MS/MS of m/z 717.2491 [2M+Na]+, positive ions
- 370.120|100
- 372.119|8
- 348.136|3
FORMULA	C17H21N3O3S
PRECURSOR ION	C34H42N6NaO6S2+
FRAGMENTS	370.120 C17H21N3NaO3S+
INSTRUMENT	Bruker timsTOF Pro 2
COLLISION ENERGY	40 eV
CCS	250.2
